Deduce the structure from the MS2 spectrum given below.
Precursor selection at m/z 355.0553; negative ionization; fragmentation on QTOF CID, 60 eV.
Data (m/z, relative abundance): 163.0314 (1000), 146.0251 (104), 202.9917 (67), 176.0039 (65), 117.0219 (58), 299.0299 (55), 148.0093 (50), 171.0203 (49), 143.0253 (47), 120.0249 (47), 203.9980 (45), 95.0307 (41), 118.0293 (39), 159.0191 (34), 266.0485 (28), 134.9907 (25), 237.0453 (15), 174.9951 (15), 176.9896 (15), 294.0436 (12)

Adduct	[M-H]-
Formula	C18H13FN2O3S
Smiles	O=C(Nc1nc(-c2ccc3c(c2)OCCO3)cs1)c1ccc(F)cc1
